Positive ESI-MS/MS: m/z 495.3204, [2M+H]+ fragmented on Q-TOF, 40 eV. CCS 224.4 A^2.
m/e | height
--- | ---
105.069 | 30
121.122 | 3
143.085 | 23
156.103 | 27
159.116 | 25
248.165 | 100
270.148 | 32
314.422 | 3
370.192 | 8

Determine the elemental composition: C15H21NO2
What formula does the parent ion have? C30H43N2O4+
Top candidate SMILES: CC(=O)NCC1(c2ccccc2C)CCOCC1
State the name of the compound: N-{[4-(2-methylphenyl)oxan-4-yl]methyl}acetamide
